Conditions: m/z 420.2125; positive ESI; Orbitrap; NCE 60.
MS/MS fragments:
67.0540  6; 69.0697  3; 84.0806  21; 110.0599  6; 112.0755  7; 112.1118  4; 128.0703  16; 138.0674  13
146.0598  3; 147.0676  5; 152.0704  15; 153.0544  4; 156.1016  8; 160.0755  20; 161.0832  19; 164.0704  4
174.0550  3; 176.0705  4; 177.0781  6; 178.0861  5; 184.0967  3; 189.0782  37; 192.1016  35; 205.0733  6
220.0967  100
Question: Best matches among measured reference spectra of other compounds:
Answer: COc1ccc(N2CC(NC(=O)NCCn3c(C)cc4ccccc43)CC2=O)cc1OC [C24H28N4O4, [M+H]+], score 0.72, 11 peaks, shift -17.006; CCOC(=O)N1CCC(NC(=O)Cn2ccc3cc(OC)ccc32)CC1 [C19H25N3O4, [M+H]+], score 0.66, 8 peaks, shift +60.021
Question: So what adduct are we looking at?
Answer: [M+H]+
Question: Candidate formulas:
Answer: C21H29N3O6 (-1.0 ppm), C22H27F6N (+1.1 ppm), C15H30N7O5P (+1.5 ppm), C22H25N7O2 (-4.2 ppm); 52 CHNOPSFCl formulas within 5 ppm
Question: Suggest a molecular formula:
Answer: C21H29N3O6
Question: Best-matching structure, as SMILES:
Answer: CCOC(=O)C1CCN(C(=O)NC2CC(=O)N(c3ccc(OC)c(OC)c3)C2)CC1
